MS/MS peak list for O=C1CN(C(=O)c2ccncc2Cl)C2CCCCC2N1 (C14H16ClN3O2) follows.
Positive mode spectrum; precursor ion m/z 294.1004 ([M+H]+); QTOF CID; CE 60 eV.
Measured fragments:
114.011 = 100 [C5H5ClN+]
113.003 = 52
78.034 = 39 [C5H4N+]
81.070 = 21 [C6H9+]
98.097 = 17 [C6H12N+]
79.055 = 13 [C6H7+]
111.995 = 10 [C5H3ClN+]
139.990 = 6 [C6H3ClNO+]
140.998 = 6
169.018 = 5 [C7H6ClN2O+]
96.081 = 5 [C6H10N+]
77.039 = 5 [C6H5+]
84.984 = 4
87.000 = 3
CCS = 173.2
